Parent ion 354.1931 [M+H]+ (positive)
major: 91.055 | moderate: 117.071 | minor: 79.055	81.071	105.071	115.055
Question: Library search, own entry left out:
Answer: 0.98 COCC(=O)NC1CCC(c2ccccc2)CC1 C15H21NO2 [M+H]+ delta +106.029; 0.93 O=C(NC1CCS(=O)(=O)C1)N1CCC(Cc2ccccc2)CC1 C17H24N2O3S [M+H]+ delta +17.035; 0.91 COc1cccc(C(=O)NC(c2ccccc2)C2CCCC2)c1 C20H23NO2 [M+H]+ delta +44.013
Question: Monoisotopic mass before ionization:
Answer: 353.1852
Question: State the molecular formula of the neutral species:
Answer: C19H23N5O2
Question: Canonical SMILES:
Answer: NC(=O)c1cn(C2CN(C(=O)C3CCC(c4ccccc4)CC3)C2)nn1
Question: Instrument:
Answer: Bruker timsTOF Pro 2
Question: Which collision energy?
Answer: 60 eV
Question: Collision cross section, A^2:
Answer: 199.9
